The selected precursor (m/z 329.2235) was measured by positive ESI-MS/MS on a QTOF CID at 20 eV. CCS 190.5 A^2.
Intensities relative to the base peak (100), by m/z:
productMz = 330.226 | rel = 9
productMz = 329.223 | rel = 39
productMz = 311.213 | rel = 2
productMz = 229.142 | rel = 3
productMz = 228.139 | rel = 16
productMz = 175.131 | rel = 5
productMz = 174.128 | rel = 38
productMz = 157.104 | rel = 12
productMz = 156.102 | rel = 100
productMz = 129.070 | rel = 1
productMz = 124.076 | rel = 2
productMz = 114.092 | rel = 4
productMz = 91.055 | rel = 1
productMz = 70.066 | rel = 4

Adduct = [M+H]+
Formula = C20H28N2O2
Smiles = C(=O)(NCCC(=O)N1CCCC1C=Cc1ccccc1)C(C)(C)C
